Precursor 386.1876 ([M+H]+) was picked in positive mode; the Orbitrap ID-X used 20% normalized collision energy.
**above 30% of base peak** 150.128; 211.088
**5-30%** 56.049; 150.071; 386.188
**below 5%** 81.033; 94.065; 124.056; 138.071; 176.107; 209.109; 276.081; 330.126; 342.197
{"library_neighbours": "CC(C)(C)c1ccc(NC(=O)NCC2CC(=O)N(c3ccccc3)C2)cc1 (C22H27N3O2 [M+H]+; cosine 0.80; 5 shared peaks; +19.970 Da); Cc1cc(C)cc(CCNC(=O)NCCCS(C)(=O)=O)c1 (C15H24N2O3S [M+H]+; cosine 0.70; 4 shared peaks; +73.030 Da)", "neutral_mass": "385.1802", "formula": "C21H24FN3O3", "fragments": "211.088 C10H12FN2O2+; 150.128 C10H16N+; 150.071 C9H9FN+; 94.065 C6H8N+; 56.049 C3H6N+", "groups": "urea, carbamate, benzene ring, aryl fluoride", "smiles": "CC(C)(C)c1ccc(NC(=O)NCC2CN(c3ccc(F)cc3)C(=O)O2)cc1"}
